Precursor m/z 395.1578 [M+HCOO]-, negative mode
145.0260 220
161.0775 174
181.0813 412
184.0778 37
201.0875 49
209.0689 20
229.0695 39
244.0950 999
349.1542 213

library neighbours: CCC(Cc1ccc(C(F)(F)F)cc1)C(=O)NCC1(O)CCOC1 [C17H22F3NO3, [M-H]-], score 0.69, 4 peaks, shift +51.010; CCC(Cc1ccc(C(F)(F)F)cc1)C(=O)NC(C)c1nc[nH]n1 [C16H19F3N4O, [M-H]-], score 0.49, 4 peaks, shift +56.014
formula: C19H21F3N2O
precursor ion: C20H22F3N2O3-
fragments: 349.1542 C19H20F3N2O-; 244.0950 C12H13F3NO-; 145.0260 C7H4F3-
smiles: CC(NC(=O)C(C)C(N)c1ccccc1)c1cccc(C(F)(F)F)c1
instrument: Bruker timsTOF Pro 2
collision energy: 40 eV
ccs: 192.1
